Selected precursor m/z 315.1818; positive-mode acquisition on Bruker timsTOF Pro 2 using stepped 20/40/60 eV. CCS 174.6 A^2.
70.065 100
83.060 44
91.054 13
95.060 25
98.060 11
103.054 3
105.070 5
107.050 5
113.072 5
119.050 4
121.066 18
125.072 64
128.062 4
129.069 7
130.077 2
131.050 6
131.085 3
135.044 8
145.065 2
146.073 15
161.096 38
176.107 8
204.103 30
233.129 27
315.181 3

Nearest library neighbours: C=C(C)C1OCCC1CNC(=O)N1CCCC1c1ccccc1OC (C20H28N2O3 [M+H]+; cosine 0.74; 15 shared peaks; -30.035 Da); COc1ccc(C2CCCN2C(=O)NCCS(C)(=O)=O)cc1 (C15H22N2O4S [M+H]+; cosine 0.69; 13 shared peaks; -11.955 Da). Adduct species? [M+H]+. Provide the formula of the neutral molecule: C17H22N4O2. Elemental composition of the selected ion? C17H23N4O2+. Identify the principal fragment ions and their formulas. 204.103 C12H14NO2+; 161.096 C11H13O+; 125.072 C6H9N2O+; 83.060 C4H7N2+; 70.065 C4H8N+. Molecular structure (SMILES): COc1ccc(C2CCCN2C(=O)NCc2c[nH]nc2C)cc1. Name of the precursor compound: 2-(4-methoxyphenyl)-N-[(3-methyl-1H-pyrazol-4-yl)methyl]pyrrolidine-1-carboxamide.
